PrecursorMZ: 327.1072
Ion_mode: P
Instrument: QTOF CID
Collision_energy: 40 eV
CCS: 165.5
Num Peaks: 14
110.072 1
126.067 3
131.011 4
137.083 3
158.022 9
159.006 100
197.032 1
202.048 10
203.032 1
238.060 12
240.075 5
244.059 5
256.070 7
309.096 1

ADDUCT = [M+H]+
NEUTRAL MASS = 326.0991
FRAGMENTS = 244.059 C11H9F3NO2+; 202.048 C9H7F3NO+; 159.006 C7H2F3O+; 158.022 C7H3F3N+; 131.011 C6H2F3+
FORMULA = C14H13F3N4O2
RDBE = 9
SMILES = Cc1n[nH]c(C2CN(C(=O)c3c(F)ccc(F)c3F)CCO2)n1
